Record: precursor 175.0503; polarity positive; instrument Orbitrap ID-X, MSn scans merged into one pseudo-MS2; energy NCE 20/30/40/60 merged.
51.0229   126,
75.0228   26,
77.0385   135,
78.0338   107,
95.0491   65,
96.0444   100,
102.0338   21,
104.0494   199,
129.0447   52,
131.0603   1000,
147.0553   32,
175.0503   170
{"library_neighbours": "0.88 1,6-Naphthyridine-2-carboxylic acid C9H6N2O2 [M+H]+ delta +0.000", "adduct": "[M+H]+", "candidate_formulas": "C9H6N2O2 (+0.6 ppm), C6H10ClF3 (+4.1 ppm), C4H9F3N2S (-4.8 ppm)", "formula": "C9H6N2O2", "fragments": "147.0553 C8H7N2O+; 131.0603 C8H7N2+; 129.0447 C8H5N2+", "name": "1,7-NAPHTHYRIDINE-2-CARBOXYLIC ACID", "smiles": "O=C(O)c1ccc2ccncc2n1"}
